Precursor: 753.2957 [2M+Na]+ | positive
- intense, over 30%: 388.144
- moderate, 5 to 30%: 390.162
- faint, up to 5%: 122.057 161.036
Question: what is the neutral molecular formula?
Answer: C21H20FN3O2
Question: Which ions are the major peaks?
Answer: 388.144 C21H20FN3NaO2+; 122.057 C5H9NNaO+
Question: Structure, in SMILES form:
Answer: O=C(NCC1CCOC1c1ccccc1)c1cc(-c2ccc(F)cc2)[nH]n1
Question: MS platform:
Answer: Bruker timsTOF Pro 2
Question: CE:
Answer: 60 eV
Question: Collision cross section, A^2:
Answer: 267.0
